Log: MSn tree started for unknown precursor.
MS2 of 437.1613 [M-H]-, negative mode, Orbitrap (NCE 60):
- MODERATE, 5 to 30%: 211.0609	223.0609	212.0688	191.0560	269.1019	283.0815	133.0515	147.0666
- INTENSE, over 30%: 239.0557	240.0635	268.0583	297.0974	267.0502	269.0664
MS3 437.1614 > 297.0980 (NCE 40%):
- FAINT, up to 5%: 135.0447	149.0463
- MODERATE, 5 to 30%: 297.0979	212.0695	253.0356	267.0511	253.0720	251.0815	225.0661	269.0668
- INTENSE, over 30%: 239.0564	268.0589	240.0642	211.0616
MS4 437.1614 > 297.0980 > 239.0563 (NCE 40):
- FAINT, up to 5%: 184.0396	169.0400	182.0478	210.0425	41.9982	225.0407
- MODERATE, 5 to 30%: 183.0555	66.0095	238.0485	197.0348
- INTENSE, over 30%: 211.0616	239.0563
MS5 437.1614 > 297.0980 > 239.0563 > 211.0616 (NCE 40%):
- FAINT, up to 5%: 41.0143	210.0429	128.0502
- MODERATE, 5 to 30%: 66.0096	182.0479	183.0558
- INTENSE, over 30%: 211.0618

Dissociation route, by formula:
C23H22FN4O4- -(C8H9FO)-> C15H13N4O3- -(C3H6O)-> C12H7N4O2- -(CO)-> C11H7N4O-
Q: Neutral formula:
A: C23H23FN4O4
Q: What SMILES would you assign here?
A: CCOc1cc(C2C(C(=O)OC)=C(C)Nc3ncnn32)ccc1OCc1ccccc1F
